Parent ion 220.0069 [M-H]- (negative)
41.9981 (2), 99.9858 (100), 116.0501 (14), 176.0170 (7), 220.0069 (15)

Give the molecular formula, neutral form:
C10H7NO3S
Major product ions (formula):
176.0170 C9H6NOS-, 99.9858 C3H2NOS-
Elucidated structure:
O=C(O)c1cccc(Oc2nccs2)c1
Instrument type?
Orbitrap ID-X
Which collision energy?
NCE 20
